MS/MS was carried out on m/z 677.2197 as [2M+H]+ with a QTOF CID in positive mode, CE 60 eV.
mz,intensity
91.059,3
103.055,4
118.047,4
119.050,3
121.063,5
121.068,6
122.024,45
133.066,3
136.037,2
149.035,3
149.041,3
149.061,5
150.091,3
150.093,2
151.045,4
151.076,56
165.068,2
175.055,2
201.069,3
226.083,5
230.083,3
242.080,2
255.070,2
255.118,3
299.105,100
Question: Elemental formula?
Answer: C16H16F2N2O4
Question: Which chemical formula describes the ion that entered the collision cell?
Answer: C32H33F4N4O8+
Question: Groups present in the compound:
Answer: amide; methoxy; benzene ring; pyridine
Question: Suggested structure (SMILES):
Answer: COc1cc(CCNC(=O)c2ccc(=O)[nH]c2)ccc1OC(F)F
